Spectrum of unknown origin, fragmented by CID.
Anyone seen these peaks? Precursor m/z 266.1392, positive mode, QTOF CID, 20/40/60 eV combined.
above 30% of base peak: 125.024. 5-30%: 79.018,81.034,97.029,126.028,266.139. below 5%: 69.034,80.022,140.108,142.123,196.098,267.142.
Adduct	[M+H]+
Formula	C14H19NO4
Smiles	O=C(O)c1ccc(CN(CC2CCOC2)C2CC2)o1
Name	5-({cyclopropyl[(oxolan-3-yl)methyl]amino}methyl)furan-2-carboxylic acid
